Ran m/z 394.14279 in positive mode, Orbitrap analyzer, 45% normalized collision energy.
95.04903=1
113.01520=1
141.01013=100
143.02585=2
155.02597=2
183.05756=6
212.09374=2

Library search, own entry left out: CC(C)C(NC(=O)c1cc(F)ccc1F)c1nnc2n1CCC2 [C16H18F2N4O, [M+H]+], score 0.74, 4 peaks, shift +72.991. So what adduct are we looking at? [M+H]+. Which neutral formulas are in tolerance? C21H20ClN5O (-0.3 ppm), C18H20F5NO3 (-2.1 ppm), C19H19N7OS (-4.2 ppm), C13H18F3N7O4 (-4.4 ppm); 68 CHNOPSFCl formulas within 5 ppm. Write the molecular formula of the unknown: C21H20ClN5O. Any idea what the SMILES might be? CC(C)Oc1cc(Cl)ccc1CNc1cc(-c2ccccc2)nc2ncnn12.
